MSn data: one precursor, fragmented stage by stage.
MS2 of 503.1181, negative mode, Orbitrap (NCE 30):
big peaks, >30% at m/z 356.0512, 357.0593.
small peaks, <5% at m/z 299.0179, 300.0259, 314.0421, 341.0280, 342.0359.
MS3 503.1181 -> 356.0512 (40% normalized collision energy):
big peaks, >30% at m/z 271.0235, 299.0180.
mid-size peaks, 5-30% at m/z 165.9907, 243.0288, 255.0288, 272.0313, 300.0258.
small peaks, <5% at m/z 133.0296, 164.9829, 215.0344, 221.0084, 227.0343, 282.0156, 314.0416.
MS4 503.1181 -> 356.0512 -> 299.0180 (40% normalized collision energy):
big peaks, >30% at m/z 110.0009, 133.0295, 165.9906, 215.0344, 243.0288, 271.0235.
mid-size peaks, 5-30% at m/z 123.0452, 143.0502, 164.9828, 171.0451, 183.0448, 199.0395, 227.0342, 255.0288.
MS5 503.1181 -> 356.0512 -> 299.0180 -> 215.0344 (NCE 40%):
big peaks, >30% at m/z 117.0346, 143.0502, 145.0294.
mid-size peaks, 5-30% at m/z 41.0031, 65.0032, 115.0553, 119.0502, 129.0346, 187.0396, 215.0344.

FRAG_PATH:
C24H23O12- -(C6H11O4)-> C18H12O8- -(C3H5O)-> C15H7O7- -(C3O3)-> C12H7O4-
1. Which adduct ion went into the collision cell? [M-H]-
2. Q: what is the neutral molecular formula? C24H24O12
3. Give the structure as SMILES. COc1cc(O)c2c(=O)c(OC3OC(C)C(O)C(O)C3O)c(-c3ccc(O)cc3)oc2c1OC(C)=O
